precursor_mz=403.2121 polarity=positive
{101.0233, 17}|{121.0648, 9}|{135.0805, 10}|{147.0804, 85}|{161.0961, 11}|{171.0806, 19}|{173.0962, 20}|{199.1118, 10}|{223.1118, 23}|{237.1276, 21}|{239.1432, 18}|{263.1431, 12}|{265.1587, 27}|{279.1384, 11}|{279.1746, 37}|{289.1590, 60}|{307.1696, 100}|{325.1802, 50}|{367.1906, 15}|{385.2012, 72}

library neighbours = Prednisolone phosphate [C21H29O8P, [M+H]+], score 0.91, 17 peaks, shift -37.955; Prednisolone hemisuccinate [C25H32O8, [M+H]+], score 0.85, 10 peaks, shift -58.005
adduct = [M+H]+
formula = C23H30O6
np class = Terpenoids / Steroids
smiles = CC(=O)OCC(=O)C1(O)CCC2C3CCC4=CC(=O)C=CC4(C)C3C(O)CC21C
name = prednisolone acetate
reported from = Rehmannia glutinosa
instrument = Orbitrap ID-X
collision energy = NCE 15%
